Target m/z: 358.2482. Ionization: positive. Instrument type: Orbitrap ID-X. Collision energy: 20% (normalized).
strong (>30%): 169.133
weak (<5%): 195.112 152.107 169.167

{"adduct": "[M+H]+", "neutral_mass": "357.2416", "formula": "C21H31N3O2", "fragments": "169.133 C9H17N2O+", "name": "N-[1-(3,5-dimethylphenyl)propan-2-yl]-2-(5-oxopyrrolidin-3-yl)piperidine-1-carboxamide", "smiles": "Cc1cc(C)cc(CC(C)NC(=O)N2CCCCC2C2CNC(=O)C2)c1"}
